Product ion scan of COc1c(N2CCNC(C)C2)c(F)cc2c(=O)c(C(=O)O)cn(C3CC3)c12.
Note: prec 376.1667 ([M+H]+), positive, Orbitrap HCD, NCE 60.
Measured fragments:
| m/z | rel. int. | ion |
|---|---|---|
| 219.0567 | 100 | C11H8FN2O2+ |
| 261.1034 | 91 | C14H14FN2O2+ |
| 245.0722 | 82 | C13H10FN2O2+ |
| 192.0456 | 37 | C10H7FNO2+ |
| 233.0722 | 33 | C12H10FN2O2+ |
| 220.0648 | 32 | C11H9FN2O2+ |
| 259.0876 | 30 | C14H12FN2O2+ |
| 44.0495 | 27 | C2H6N+ |
